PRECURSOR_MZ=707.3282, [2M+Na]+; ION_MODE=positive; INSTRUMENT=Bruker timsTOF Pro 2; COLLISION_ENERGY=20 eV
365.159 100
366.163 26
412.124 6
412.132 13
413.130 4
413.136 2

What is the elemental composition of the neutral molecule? C18H22N4O3.
